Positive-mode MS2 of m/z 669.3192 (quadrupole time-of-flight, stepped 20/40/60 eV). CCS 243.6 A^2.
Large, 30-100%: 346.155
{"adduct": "[2M+Na]+", "formula": "C16H22FN3O3", "precursor_ion": "C32H44F2N6NaO6+"}
